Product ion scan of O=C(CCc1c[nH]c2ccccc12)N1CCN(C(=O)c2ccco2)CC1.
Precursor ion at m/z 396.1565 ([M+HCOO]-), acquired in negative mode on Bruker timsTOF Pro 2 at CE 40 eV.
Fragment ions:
peak_mz,height,assignment
84.0457,8,C4H6NO-
110.0242,9,C5H4NO2-
111.0555,26,C5H7N2O-
135.0441,2,C8H7O2-
136.0379,8,
136.0402,9,C7H6NO2-
179.0830,95,C9H11N2O2-
221.0935,100,C11H13N2O3-
222.0923,10,C15H12NO-
CCS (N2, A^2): 188.1
